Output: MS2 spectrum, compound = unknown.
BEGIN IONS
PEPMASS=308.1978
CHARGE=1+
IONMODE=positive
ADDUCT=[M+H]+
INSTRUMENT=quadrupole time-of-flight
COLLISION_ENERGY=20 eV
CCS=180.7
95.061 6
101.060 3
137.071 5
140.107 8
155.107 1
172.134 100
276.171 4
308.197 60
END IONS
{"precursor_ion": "C16H26N3O3+", "neutral_losses": "CH4O (methanol) to 276.171", "formula": "C16H25N3O3", "rdbe": "6", "groups": "ester; amide; methoxy; pyrrolidine; pyrazole", "smiles": "COC(=O)C1CCN(C(=O)CCc2cnn(C)c2)C1C(C)C"}
